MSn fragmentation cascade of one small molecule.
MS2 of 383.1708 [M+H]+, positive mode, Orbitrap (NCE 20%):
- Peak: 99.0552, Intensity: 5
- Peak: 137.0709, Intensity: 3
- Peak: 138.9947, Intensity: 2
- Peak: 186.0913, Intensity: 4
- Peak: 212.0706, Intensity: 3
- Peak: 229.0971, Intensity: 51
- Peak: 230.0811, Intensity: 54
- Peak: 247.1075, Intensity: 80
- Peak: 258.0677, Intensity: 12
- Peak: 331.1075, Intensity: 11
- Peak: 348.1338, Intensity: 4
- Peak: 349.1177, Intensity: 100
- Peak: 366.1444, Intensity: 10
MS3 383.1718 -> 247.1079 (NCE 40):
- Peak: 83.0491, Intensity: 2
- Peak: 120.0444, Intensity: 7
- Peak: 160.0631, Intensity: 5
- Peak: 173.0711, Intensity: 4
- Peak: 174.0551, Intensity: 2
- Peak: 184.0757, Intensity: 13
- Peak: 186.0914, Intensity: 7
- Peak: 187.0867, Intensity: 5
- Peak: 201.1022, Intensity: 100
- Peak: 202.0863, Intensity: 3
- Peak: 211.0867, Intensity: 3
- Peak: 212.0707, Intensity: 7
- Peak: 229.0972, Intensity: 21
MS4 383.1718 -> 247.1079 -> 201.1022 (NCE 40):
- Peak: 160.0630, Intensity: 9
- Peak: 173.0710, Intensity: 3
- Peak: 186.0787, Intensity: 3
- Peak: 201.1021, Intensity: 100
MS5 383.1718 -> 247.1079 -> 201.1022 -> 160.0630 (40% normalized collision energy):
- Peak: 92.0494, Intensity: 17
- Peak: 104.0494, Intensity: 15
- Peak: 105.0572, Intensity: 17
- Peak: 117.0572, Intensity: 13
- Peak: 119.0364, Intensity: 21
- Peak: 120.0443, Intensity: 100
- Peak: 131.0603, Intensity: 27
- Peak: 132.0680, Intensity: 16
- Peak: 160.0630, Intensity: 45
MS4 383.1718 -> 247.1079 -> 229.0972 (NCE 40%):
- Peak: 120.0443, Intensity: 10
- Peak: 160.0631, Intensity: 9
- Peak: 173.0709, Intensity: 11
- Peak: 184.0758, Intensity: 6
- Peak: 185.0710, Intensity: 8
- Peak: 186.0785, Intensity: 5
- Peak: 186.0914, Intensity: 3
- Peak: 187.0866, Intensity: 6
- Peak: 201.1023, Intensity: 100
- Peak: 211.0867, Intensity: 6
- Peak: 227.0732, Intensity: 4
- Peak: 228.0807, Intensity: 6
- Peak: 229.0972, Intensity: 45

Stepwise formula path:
C20H23N4O4+ -(C7H8N2O)-> C13H15N2O3+ -(CH2O2)-> C12H13N2O+ -(C3H5)-> C9H8N2O+
C20H23N4O4+ -(C7H8N2O)-> C13H15N2O3+ -(H2O)-> C13H13N2O2+
1. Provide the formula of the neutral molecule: C20H22N4O4
2. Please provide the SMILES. C(CCC(=O)Nc1ccccc1C(N)=O)CC(=O)Nc1ccccc1C(N)=O
